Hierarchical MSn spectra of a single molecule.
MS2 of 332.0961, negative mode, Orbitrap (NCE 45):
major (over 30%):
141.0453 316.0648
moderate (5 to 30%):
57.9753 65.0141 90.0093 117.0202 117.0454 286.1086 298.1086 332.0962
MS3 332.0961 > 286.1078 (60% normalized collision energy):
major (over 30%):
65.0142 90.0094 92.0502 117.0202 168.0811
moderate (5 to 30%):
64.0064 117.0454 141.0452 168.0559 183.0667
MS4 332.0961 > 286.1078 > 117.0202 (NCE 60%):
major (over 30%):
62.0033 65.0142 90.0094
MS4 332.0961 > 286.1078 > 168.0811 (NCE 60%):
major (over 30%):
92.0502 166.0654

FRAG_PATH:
C18H14N5S- -(CH2S)-> C17H12N5-
ADDUCT: [M-H]-
FORMULA: C18H15N5S
SMILES: n1(-c2ccccc2)ncc2c(Nc3ccccc3)nc(SC)nc21
